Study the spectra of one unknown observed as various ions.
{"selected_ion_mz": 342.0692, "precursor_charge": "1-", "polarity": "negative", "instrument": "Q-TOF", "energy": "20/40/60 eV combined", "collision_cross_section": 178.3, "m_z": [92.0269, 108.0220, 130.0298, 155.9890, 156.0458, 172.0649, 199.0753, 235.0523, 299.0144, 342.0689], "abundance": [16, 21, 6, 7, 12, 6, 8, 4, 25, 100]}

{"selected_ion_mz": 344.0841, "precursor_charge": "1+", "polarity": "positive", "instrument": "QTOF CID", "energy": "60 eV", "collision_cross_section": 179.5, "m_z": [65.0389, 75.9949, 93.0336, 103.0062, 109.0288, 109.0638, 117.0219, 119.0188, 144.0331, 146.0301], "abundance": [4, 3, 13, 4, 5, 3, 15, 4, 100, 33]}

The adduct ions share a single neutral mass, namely 343.0765 from 342.0692 as [M-H]-; 343.0768 from 344.0841 as [M+H]+.
Formula: C14H18ClN3O3S
Fragments: from the [M-H]- precursor, 299.0144 C11H10ClN3O3S-
Smiles: c1cc(S(=O)(=O)Nc2c(Cl)c(C)nn2C)ccc1OC(C)C
